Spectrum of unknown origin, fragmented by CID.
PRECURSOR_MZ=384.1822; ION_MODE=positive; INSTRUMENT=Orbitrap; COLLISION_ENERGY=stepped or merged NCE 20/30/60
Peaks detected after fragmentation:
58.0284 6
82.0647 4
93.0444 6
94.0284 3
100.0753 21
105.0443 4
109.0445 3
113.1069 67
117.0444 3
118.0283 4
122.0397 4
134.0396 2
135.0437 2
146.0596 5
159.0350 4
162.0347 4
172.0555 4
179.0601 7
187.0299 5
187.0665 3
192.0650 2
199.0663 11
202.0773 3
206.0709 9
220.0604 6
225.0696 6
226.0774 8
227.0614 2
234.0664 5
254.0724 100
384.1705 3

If [M+H]+ is correct, the neutral compound is 384.1822 - 1.0073 = 383.1749 Da.
5 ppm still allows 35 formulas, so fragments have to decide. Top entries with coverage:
C20H22FN5O2 -2.2 ppm, 97%
C11H24F2N9O2P -2.5 ppm, 89%
C15H25N7O3S +2.5 ppm, 93%
C21H26N3O2P -3.5 ppm, 90%
m/z 109.0445 fits C7H6F+ from C20H22FN5O2 but has no sub-formula in C15H25N7O3S.
With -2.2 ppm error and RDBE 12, C20H22FN5O2 fits the fragments better than the alternatives.
Peak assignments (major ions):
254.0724 C14H9FN3O+, loss of C6H14N2O
226.0774 C13H9FN3+, loss of C7H14N2O2
206.0709 C13H8N3+, loss of C7H15FN2O2
113.1069 C6H13N2+, loss of C14H10FN3O2
100.0753 C5H10NO+, loss of C15H13FN4O
These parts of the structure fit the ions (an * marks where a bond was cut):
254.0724 *C(=O)c1cnn(-c2ccccc2F)c1-n1cccc1
226.0774 *c1cnn(-c2ccccc2F)c1-n1cccc1
206.0709 *c1ccccc1-n1ncc(*)c1-n1cccc1
100.0753 *CCCC(=O)NC
Structure: CNC(=O)CCCN(C)C(=O)c1cnn(-c2ccccc2F)c1-n1cccc1 (C20H22FN5O2).
